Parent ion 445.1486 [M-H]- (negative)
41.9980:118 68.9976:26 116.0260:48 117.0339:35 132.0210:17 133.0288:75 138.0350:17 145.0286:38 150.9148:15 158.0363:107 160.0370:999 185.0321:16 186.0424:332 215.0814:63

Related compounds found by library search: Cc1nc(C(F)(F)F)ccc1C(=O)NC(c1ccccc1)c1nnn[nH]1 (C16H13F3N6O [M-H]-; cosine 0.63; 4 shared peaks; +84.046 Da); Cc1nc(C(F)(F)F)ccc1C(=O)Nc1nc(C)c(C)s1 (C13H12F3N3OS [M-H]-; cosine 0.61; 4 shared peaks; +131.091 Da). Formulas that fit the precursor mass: C22H21F3N4O3 (-1.6 ppm), C15H27ClN10S2 (+1.9 ppm), C12H25ClF2N10O2S (+4.4 ppm); 125 CHNOPSFCl formulas within 5 ppm. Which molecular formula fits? C22H21F3N4O3. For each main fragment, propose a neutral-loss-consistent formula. 41.9980 CNO-. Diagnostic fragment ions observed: 41.9980 = cyanate. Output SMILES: O=c1ccc(-c2ccc(OCC)cc2)nn1CCNC(=O)Nc1ccc(C(F)(F)F)cc1. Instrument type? Orbitrap ID-X. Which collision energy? 60% (normalized).
